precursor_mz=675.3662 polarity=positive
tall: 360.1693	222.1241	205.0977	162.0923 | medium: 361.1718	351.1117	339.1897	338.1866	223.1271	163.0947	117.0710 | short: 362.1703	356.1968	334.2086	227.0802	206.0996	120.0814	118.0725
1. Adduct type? [2M+H]+
2. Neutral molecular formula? C20H23N3O2
3. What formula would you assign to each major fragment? 222.1241 C11H16N3O2+; 205.0977 C11H13N2O2+; 162.0923 C10H12NO+
4. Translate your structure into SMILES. c1cccc2c1CCC2NC(=O)NC(C)c1cccc(NC(C)=O)c1
5. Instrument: Bruker timsTOF Pro 2
6. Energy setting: 20/40/60 eV combined
7. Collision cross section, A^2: 254.9
